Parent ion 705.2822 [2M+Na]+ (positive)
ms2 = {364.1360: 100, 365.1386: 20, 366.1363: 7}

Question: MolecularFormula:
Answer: C17H24FNO3S
Question: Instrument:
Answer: Bruker timsTOF Pro 2
Question: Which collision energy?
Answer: 40 eV
Question: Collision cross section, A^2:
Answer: 247.6
